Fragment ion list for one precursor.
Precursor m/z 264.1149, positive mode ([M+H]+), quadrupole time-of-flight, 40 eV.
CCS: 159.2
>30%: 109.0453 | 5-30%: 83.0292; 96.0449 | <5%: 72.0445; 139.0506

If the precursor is [M+H]+, then M = 264.1149 - 1.0073 = 263.1076 Da.
15 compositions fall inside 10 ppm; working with C13H14FN3O2 (+2.4 ppm; RDBE 8).
Peak-by-peak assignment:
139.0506 C6H7N2O2+, loss of C7H8FN
109.0453 C7H6F+, loss of C6H9N3O2; fluorobenzyl
96.0449 C5H6NO+, loss of C8H9FN2O
Which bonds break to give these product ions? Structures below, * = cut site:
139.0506 *C(=O)NCc1cc(C)no1
109.0453 *Cc1ccc(F)cc1
96.0449 *Cc1cc(C)no1
These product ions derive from Cc1cc(CNC(=O)NCc2ccc(F)cc2)on1, molecular formula C13H14FN3O2.
